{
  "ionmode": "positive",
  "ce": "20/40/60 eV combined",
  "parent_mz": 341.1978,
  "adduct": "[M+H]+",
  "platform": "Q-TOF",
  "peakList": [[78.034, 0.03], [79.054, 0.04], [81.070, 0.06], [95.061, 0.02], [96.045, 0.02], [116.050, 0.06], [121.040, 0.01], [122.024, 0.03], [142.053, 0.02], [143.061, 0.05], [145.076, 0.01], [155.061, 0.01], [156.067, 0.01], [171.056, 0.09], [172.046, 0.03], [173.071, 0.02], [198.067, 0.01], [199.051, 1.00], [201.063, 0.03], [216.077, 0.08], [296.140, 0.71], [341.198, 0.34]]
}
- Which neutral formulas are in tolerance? C10H26FN8O2P (+1.4 ppm), C19H24N4O2 (+1.8 ppm), C12H29FN6S2 (+7.7 ppm), C19H29FO2S (+9.7 ppm); 37 CHNOPSFCl formulas within 10 ppm
- What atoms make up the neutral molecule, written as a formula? C19H24N4O2
- Calculated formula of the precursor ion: C19H25N4O2+
- how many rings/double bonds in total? 10
- Annotated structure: C(NC(=O)c1cccnc1Oc1cccnc1)C1(N(C)C)CCCC1
